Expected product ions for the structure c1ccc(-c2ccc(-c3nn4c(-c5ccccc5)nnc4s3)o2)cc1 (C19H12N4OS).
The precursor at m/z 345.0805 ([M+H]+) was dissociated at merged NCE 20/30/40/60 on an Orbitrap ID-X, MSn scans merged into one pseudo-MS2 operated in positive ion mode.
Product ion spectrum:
345.0801 : 81 | 188.0276 : 20 | 187.0211 : 17 | 183.0552 : 100 | 155.0602 : 88 | 129.0446 : 25 | 128.0494 : 51 | 104.0493 : 16 | 103.0541 : 13 | 77.0384 : 23 | 75.0228 : 16 | 51.0229 : 13
